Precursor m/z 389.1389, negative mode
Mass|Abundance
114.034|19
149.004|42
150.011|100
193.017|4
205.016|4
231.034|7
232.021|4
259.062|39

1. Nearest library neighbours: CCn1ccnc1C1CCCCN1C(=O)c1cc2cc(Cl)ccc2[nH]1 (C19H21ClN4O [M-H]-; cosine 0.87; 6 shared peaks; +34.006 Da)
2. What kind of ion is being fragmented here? [M-H]-
3. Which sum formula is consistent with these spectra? C19H23ClN4O3
4. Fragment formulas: 231.034 C12H8ClN2O-, 205.016 C10H6ClN2O-, 193.017 C9H6ClN2O-, 150.011 C8H5ClN-, 149.004 C8H4ClN-, 114.034 C8H4N-
5. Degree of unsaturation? 10
6. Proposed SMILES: O=C(NC1CCN(C(=O)c2cc3ccc(Cl)cc3[nH]2)CC1)N1CCOCC1
7. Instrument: Bruker timsTOF Pro 2
8. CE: 60 eV
9. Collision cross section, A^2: 206.9
